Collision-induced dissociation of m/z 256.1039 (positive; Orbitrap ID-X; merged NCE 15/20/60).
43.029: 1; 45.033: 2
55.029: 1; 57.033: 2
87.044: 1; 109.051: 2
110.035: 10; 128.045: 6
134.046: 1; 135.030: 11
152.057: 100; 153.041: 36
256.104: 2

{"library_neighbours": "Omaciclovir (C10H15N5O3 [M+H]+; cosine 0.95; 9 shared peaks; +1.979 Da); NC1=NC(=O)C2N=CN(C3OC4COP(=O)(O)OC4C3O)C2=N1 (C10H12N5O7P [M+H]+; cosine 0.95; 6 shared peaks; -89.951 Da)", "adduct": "[M+H]+", "candidate_formulas": "C7H15F2N5OS (+0.3 ppm), C9H13N5O4 (-0.5 ppm), C9H19ClFN3S (-2.4 ppm), C8H17NO8 (+4.7 ppm); 7 CHNOPSFCl formulas within 5 ppm", "formula": "C9H13N5O4", "fragments": "152.057 C5H6N5O+; 135.030 C5H3N4O+", "class": "Imidazopyrimidines / Purines and purine derivatives", "smiles": "Nc1nc(=O)c2ncn(COC(CO)CO)c2[nH]1", "name": "Ganciclovir"}
